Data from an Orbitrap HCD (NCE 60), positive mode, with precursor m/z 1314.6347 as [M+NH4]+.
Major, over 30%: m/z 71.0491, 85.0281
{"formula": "C60H96O30", "fragments": "85.0281 C4H5O2+, 71.0491 C4H7O+", "class": "Prenol lipids / Terpene glycosides", "smiles": "CC1OC(OC2C(CO)OC(OCC3OC(OC(=O)C45CCC(C)(C)CC4C4=CCC6C7(C)CC(O)C(OC8OC(CO)C(O)C(O)C8O)C(C)(C(=O)O)C7CCC6(C)C4(C)CC5)C(OC4OC(CO)C(O)C(O)C4O)C(O)C3O)C(O)C2O)C(O)C(O)C1O"}
